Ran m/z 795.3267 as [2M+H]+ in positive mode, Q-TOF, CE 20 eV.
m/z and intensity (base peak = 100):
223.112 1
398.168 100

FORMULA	C22H21F2N3O2
PRECURSOR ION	C44H43F4N6O4+
FRAGMENTS	398.168 C22H22F2N3O2+
GROUPS	amide; methoxy; benzene ring; pyrazole
NAME	2-[1-(2,2-difluoroethyl)-1H-pyrazole-3-carbonyl]-7-methoxy-3-phenyl-1,2,3,4-tetrahydroisoquinoline
SMILES	N1(C(=O)c2ccn(CC(F)F)n2)Cc2cc(OC)ccc2CC1c1ccccc1
